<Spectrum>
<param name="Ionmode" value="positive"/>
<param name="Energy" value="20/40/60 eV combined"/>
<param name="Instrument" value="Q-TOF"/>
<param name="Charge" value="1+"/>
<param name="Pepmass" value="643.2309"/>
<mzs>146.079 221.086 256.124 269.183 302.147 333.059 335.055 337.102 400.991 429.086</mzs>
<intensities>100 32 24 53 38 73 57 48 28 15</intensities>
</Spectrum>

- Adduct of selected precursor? [2M+H]+
- Based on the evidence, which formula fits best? C18H15N3O3
- Assign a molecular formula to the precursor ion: C36H31N6O6+
- List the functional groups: amide; benzene ring
- Molecular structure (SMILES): O=C(Nc1ccc(-c2noc(=O)[nH]2)cc1)C1CC1c1ccccc1
